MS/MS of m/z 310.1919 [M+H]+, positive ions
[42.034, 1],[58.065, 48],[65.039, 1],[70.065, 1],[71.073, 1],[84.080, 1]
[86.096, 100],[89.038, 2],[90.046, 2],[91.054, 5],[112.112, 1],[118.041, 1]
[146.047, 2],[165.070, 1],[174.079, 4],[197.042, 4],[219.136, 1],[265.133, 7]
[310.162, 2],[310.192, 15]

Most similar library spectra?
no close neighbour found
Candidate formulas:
C11H25ClFN7 (+0.7 ppm), C19H23N3O (+1.7 ppm), C16H24FN3O2 (-2.0 ppm); 8 CHNOPSFCl formulas within 5 ppm
MolecularFormula:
C19H23N3O
Give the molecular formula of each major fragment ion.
265.133 C17H17N2O+, 86.096 C5H12N+, 58.065 C3H8N+
What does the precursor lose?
C2H7N (dimethylamine or ethylamine) to 265.133
List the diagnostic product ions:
91.054 = benzyl/tropylium; 58.065 = dimethyliminium
Name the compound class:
Indazoles
Inferred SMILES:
CN(C)CCCOc1nn(Cc2ccccc2)c2ccccc12
Name:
Benzydamine
MS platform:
Orbitrap ID-X, MSn scans merged into one pseudo-MS2
Collision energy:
stepped or merged NCE 20/30/40/60
